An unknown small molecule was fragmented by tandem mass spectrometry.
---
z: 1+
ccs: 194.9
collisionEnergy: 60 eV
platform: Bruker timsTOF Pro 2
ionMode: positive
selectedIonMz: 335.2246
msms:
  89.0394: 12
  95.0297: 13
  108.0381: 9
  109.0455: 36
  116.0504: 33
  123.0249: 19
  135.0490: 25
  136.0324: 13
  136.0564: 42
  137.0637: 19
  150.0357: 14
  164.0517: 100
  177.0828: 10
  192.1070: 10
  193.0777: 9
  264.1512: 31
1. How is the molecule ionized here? [M+H]+
2. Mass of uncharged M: 334.2169
3. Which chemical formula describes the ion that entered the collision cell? C18H28FN4O+
4. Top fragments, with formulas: 264.1512 C14H19FN3O+; 164.0517 C9H7FNO+; 136.0564 C8H7FN+; 135.0490 C8H6FN+; 109.0455 C7H6F+
5. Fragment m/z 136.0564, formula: C8H7FN+
6. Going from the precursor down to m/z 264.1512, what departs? C4H9N
7. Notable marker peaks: 109.0455 = fluorobenzyl
8. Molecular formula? C18H27FN4O
9. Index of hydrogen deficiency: 7
10. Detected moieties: amide, primary amine, tertiary amine, aniline nitrogen, benzene ring, piperazine, pyrrolidine
11. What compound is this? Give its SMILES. N1(C(=O)c2ccc(N3CCN(CC)CC3)c(F)c2)CCC(CN)C1
